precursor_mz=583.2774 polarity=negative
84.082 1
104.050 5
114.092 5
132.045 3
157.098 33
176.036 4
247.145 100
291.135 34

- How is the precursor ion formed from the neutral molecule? [2M-H]-
- Elemental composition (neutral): C15H20N2O4
- What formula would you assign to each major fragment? 291.135 C15H19N2O4-; 247.145 C14H19N2O2-; 157.098 C7H13N2O2-; 114.092 C6H12NO-; 104.050 C7H6N-
- SMILES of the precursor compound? CC1OCCN(C(=O)NCc2ccc(C(=O)O)cc2)C1C
- Identified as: 4-{[(2,3-dimethylmorpholine-4-carbonyl)amino]methyl}benzoic acid
- MS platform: Bruker timsTOF Pro 2
- CE: 60 eV
- CCS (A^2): 244.8
